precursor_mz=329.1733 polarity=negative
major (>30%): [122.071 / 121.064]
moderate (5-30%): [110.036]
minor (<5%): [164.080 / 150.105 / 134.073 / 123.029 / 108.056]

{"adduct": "[M-H]-", "formula": "C16H22N6O2", "precursor_ion": "C16H21N6O2-", "fragments": "134.073 C7H8N3-, 122.071 C6H8N3-, 110.036 C4H4N3O-, 108.056 C5H6N3-", "smiles": "Cc1n[nH]c(C2CCC(CNc3ccc(C(=O)N(C)C)cn3)O2)n1", "instrument": "Bruker timsTOF Pro 2", "collision_energy": "60 eV", "ccs": "205.9"}
